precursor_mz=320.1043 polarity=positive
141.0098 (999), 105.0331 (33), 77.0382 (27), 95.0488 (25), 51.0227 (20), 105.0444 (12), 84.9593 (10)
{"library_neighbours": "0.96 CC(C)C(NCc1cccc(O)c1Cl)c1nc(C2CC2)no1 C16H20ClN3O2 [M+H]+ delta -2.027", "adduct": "[M+H]+", "formula": "C17H18ClNO3", "class": "Benzenoids > Benzene and substituted derivatives > Benzoic acids and derivatives", "smiles": "CCOc1ccc(CNCc2ccc(C(=O)O)cc2)cc1Cl", "instrument": "Orbitrap ID-X", "collision_energy": "60% (normalized)"}
